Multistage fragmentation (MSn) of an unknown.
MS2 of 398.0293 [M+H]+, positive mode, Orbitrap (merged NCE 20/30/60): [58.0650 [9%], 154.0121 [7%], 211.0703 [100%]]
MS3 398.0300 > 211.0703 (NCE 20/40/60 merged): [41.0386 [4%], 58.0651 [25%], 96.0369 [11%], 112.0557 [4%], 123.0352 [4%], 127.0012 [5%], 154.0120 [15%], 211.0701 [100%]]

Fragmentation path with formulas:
C17H15Cl2FN3OS+ -(C7H3Cl2NO)-> C10H12FN2S+
Q: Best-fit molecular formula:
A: C17H14Cl2FN3OS
Q: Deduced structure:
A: CC1CN(C(=O)Nc2ccc(Cl)c(Cl)c2)C(=Nc2ccc(F)cc2)S1
Q: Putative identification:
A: JR-AB2-011
